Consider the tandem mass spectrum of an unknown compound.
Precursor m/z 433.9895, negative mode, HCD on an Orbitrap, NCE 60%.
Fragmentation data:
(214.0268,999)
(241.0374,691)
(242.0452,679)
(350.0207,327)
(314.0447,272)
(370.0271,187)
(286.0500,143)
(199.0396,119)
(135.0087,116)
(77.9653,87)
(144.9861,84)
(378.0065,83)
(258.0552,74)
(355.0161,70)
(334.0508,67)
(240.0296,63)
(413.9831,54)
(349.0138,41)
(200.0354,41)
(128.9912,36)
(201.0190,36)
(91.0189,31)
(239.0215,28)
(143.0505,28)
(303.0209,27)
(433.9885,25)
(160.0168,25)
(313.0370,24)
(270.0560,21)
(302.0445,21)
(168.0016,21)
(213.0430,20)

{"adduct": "[M-H]-", "formula": "C19H11ClFNO6S", "smiles": "O=c1c2c(O)cccc2oc2cc(NS(=O)(=O)c3cccc(Cl)c3F)cc(O)c12", "name": "PGAM1-IN-1"}
